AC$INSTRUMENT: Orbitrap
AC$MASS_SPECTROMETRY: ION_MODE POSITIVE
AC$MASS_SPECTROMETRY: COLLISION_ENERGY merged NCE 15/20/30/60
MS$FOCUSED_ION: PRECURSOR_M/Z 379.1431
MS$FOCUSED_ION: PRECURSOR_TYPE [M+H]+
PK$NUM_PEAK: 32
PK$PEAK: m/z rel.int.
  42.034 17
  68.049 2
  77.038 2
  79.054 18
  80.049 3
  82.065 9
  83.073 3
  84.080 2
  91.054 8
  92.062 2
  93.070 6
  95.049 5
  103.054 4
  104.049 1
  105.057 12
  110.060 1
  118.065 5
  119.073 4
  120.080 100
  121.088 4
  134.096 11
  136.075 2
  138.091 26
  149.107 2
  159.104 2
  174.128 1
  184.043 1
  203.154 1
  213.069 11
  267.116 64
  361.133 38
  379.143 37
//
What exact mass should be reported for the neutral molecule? 378.1362. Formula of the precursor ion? C17H23N4O4S+. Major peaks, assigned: 361.133 C17H21N4O3S+, 267.116 C13H19N2O2S+, 120.080 C8H10N+, 79.054 C6H7+, 42.034 C2H4N+. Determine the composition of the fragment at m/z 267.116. C13H19N2O2S+. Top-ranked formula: C17H22N4O4S. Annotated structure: CN(C)c1cccc(S(=O)(=O)N2CCCC(n3cc(C(=O)O)cn3)C2)c1.
